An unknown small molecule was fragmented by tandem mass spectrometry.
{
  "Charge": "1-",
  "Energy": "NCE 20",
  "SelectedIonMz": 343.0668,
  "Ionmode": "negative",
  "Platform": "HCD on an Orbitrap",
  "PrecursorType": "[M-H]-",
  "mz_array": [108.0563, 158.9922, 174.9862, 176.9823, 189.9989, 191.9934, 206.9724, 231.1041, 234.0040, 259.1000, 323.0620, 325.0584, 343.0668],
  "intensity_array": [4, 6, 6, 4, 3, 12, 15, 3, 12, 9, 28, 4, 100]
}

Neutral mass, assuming [M-H]-: 343.0668 + 1.0073 = 344.0741 Da.
Mass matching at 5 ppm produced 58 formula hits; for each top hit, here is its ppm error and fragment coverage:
C16H13FN4O2S -0.7 ppm, 79%
C10H12F4N4O5 -0.9 ppm, 60%
C8H15ClF2N8OS -1.6 ppm, 100%
C13H14F2N4O3S -4.0 ppm, 100%
Coverage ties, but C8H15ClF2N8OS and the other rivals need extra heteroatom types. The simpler C13H14F2N4O3S is right (-4.0 ppm; RDBE 8).
Fragment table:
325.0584 C13H11F2N4O2S-, loss of water (H2O)
323.0620 C13H12FN4O3S-, loss of hydrogen fluoride (FH)
234.0040 C8H6F2NO3S-, loss of C5H7N3
191.9934 C6H4F2NO2S-, loss of C7H9N3O
158.9922 C6H4FO2S-, loss of C7H9FN4O
Observed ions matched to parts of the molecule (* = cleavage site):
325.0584 *C(CCC(*)c1ncn[nH]1)CNS(=O)(=O)c1ccc(F)cc1F
234.0040 *OC(*)CNS(=O)(=O)c1ccc(F)cc1F
191.9934 *NS(=O)(=O)c1ccc(F)cc1F
Formula C13H14F2N4O3S - structure O=S(=O)(NCC1CCC(c2ncn[nH]2)O1)c1ccc(F)cc1F.
